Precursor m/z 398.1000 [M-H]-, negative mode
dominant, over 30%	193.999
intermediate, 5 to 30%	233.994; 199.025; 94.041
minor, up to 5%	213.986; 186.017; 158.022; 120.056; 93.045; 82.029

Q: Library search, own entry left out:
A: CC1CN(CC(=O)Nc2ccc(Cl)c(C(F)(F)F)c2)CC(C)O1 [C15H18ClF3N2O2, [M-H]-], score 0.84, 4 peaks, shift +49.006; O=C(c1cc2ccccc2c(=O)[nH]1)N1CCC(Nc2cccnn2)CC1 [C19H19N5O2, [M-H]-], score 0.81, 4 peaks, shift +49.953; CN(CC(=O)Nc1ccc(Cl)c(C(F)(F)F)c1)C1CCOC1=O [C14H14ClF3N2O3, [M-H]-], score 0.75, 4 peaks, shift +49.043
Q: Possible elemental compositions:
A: C17H17ClF3N5O (-0.2 ppm), C14H20F3N3O5S (-0.8 ppm), C15H21N5O4S2 (+9.5 ppm); 166 CHNOPSFCl formulas within 10 ppm
Q: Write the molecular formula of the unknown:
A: C17H17ClF3N5O
Q: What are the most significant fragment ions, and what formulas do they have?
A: 233.994 C9H4ClF3NO-; 193.999 C7H4ClF3N-; 94.041 C4H4N3-
Q: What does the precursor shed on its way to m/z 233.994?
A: C8H12N4
Q: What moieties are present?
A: amide, tertiary amine, benzene ring, piperazine, trifluoromethyl, aryl chloride
Q: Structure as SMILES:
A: O=C(CN1CCN(c2cnccn2)CC1)Nc1ccc(Cl)c(C(F)(F)F)c1
Q: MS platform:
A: Bruker timsTOF Pro 2
Q: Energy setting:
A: 60 eV
Q: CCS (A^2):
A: 194.2
